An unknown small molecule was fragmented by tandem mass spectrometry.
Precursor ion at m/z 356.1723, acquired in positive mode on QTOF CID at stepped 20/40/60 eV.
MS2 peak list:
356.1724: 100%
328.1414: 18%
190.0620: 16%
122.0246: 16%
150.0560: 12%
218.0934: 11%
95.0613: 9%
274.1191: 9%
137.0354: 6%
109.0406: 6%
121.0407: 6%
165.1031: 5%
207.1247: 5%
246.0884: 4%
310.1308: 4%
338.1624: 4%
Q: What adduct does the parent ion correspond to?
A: [M+H]+
Q: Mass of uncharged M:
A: 355.1644
Q: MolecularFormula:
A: C18H21N5O3
Q: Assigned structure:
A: CCOc1ncccc1-c1nnc(C2CCCOC2c2cnn(C)c2)o1
